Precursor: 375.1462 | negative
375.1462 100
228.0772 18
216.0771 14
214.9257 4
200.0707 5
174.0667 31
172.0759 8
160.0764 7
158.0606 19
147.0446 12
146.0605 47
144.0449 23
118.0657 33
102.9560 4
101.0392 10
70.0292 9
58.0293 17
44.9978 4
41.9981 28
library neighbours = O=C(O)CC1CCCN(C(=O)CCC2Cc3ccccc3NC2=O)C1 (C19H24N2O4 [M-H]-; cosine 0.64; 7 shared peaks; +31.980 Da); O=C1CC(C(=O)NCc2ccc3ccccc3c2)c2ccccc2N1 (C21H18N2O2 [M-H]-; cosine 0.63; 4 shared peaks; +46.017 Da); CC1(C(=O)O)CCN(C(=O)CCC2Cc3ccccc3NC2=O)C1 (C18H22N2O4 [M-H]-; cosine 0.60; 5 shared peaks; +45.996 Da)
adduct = [M-H]-
formula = C21H20N4O3
precursor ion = C21H19N4O3-
fragments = 174.0667 C9H8N3O-; 146.0605 C9H8NO-; 144.0449 C9H6NO-; 118.0657 C8H8N-; 41.9981 CNO-
smiles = O=C(CCC1Cc2ccccc2NC1=O)Nc1c(-c2ccccc2)[nH][nH]c1=O
instrument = Orbitrap ID-X
collision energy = NCE 20/45/60 merged
